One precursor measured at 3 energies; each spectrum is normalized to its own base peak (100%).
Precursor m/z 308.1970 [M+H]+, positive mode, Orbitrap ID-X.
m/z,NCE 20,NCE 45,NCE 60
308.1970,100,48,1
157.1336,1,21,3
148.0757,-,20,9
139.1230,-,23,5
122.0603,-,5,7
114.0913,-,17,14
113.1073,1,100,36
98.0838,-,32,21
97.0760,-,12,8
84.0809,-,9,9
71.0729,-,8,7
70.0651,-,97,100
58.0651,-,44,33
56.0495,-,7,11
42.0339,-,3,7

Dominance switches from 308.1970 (C16H26N3O3+) to 70.0651 (C4H8N+) across the collision energy range.
1. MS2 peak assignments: 157.1336 C8H17N2O+; 148.0757 C9H10NO+; 139.1230 C8H15N2+; 114.0913 C6H12NO+; 113.1073 C6H13N2+; 98.0838 C5H10N2+; 97.0760 C5H9N2+; 70.0651 C4H8N+
2. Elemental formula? C16H25N3O3
3. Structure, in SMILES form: CC(=O)Nc1ccc(OCC(O)CN2CCN(C)CC2)cc1
